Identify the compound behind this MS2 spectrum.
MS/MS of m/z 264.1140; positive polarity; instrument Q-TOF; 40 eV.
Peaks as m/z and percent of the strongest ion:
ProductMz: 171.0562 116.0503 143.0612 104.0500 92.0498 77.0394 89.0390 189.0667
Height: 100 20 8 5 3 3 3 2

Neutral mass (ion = [M+H]+): 264.1140 - 1.0073 = 263.1067 Da.
17 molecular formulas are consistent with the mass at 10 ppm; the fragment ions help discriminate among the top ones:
C13H14FN3O2 -1.1 ppm, 98%
C8H15ClFN7 +2.2 ppm, 78%
C16H13N3O +3.3 ppm, 97%
C13H17N3OS -9.5 ppm, 97%
Tied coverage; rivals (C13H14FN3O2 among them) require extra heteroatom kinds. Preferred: C16H13N3O, +3.3 ppm, RDBE 12.
Can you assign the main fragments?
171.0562 C10H7N2O+, loss of C6H7N
143.0612 C9H7N2+, loss of C7H7NO
104.0500 C7H6N+, loss of C9H8N2O
Likely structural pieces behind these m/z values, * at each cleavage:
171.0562 *C(=O)c1cn(-c2ccccc2)cn1
143.0612 *c1cn(-c2ccccc2)cn1
Annotation: O=C(Nc1ccccc1)c1cn(-c2ccccc2)cn1, C16H13N3O
